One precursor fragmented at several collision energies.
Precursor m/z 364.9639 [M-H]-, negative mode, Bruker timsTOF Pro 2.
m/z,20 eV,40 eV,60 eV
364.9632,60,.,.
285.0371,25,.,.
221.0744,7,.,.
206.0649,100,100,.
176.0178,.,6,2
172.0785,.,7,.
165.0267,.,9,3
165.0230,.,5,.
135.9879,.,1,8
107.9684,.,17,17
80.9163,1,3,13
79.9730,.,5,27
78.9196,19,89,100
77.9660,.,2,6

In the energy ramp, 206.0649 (C11H12NOS-) starts as the base peak and 78.9196 (Br-) ends as it.
Question: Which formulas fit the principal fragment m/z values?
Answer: 285.0371 C11H13N2O3S2-; 206.0649 C11H12NOS-; 78.9196 Br-
Question: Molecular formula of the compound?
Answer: C11H15BrN2O3S2
Question: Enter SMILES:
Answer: C=C(C)CN(CC)C(=O)c1cc(S(N)(=O)=O)c(Br)s1
